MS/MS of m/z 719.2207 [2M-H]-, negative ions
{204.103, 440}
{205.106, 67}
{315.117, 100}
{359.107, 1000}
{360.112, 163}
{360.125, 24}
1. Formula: C18H20N2O4S
2. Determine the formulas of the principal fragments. 359.107 C18H19N2O4S-, 315.117 C17H19N2O2S-, 204.103 C12H14NO2-
3. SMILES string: Cc1nc(COc2cccc(C(=O)N3CCCC(C(=O)O)C3)c2)cs1
4. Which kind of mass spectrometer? Bruker timsTOF Pro 2
5. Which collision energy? stepped 20/40/60 eV
6. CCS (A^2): 256.2
